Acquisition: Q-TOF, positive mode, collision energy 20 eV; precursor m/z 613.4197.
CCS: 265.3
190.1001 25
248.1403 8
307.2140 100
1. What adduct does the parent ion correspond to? [2M+H]+
2. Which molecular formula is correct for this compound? C16H26N4O2
3. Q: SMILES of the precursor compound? C1(c2ccnn2C)NC(=O)CCC1NC1CC(OC(C)C)C1
